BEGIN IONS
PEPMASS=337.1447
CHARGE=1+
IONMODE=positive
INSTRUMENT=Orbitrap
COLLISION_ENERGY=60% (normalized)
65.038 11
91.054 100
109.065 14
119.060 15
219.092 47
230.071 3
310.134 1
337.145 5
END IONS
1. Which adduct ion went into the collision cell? [M+H]+
2. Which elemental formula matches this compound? C22H16N4
3. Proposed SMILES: c1cccc2c1ncn2-c1nnc(-c2ccc(C)cc2)c2ccccc12
